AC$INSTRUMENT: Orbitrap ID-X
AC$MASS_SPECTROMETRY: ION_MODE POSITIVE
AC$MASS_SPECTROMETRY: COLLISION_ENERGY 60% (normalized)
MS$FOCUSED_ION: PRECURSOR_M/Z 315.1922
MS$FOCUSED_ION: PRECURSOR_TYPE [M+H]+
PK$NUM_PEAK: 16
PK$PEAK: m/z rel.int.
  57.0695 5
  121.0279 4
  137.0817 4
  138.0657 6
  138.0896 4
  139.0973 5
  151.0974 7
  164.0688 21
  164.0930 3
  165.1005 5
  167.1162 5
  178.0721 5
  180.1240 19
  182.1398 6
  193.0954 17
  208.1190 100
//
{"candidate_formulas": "C12H27FN2O6 (-1.2 ppm), C16H22N6O (-1.9 ppm), C15H26N2O5 (+2.4 ppm), C18H25F3O (-2.6 ppm), C18H31ClS (+4.5 ppm); 10 CHNOPSFCl formulas within 5 ppm", "formula": "C16H22N6O", "fragments": "208.1190 C9H14N5O+, 193.0954 C8H11N5O+, 182.1398 C8H16N5+, 180.1240 C8H14N5+, 178.0721 C7H8N5O+, 164.0688 C7H8N4O+, 151.0974 C7H11N4+, 139.0973 C6H11N4+", "smiles": "Cc1ccccc1NC(=O)Nc1cnc(N(C)C)nc1N(C)C"}
